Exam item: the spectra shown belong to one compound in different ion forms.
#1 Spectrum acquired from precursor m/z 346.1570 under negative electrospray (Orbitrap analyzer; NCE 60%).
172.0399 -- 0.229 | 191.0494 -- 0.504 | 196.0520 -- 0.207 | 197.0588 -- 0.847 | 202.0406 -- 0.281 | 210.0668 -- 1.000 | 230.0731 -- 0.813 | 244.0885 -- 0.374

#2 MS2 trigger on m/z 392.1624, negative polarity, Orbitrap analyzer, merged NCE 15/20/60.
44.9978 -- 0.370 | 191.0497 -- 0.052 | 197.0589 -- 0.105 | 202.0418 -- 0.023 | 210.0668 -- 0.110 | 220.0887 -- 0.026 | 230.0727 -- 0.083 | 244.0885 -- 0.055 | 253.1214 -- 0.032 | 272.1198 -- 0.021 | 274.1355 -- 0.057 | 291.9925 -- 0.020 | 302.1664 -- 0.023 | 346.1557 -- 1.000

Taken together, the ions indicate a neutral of 347.1643 from 346.1570 as [M-H]-, 347.1642 from 392.1624 as [M+HCOO]-.
Formula: C18H22FN3O3
Fragments: from the [M+HCOO]- precursor, 346.1557 C18H21FN3O3-, 210.0668 C12H8N3O-, 44.9978 CHO2-
Class: Quinoline carboxylic acids
Smiles: CCn1cc(C(=O)O)c(=O)c2c(N)c(F)c(NC3CCCCC3)cc21
